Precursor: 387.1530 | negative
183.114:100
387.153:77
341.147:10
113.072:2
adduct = [M+HCOO]-
neutral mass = 342.1555
formula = C17H21F3N2O2
neutral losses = CH2O2 (formic acid from the adduct) to 341.147
smiles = O=C(NCCc1cc(F)c(F)c(F)c1)NC1CCOC(C2CC2)C1
instrument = Bruker timsTOF Pro 2
collision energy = 20 eV
ccs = 188.6
